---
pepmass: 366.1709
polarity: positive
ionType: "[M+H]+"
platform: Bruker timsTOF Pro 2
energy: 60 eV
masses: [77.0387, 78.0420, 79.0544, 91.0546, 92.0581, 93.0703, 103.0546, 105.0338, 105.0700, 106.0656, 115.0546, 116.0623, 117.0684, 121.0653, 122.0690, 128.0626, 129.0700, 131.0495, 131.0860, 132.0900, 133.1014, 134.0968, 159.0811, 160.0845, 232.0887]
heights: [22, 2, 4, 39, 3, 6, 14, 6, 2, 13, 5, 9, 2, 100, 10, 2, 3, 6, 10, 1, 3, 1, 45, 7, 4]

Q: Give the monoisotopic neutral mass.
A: 365.1627
Q: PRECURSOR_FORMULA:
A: C22H24NO4+
Q: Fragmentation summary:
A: 159.0811 C11H11O+, 121.0653 C8H9O+, 103.0546 C8H7+, 91.0546 C7H7+, 77.0387 C6H5+
Q: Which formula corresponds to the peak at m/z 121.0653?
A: C8H9O+
Q: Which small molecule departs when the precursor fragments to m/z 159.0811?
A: C11H13NO3
Q: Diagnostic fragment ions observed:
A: 91.0546 = benzyl/tropylium, 77.0387 = phenyl
Q: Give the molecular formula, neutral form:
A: C22H23NO4
Q: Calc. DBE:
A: 12
Q: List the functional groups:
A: ester, amide, methoxy, benzene ring, furan
Q: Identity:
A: methyl 3-[2-(6,7-dimethyl-1-benzofuran-3-yl)acetamido]-3-phenylpropanoate
Q: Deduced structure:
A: c1cccc(C(CC(=O)OC)NC(=O)Cc2coc3c(C)c(C)ccc23)c1
